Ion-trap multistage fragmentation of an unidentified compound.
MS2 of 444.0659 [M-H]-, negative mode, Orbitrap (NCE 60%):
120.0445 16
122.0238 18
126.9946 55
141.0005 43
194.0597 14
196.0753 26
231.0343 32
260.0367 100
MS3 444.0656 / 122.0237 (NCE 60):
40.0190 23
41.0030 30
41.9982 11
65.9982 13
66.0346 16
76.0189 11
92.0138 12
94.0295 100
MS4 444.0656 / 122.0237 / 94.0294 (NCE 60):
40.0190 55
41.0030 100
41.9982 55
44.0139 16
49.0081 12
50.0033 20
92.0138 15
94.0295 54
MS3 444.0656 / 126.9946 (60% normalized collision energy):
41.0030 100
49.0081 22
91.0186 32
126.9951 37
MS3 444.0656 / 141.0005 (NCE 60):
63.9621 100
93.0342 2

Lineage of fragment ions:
C22H19ClNO5S-, minus C16H14ClNO3 gives C6H5O2S-
1. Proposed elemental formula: C22H20ClNO5S
2. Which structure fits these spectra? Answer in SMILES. O=S(=O)(Nc1cccc(C2OCC(COc3ccc(Cl)cc3)O2)c1)c1ccccc1
3. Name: N-(3-{4-[(4-chlorophenoxy)methyl]-1,3-dioxolan-2-yl}phenyl)benzenesulfonamide
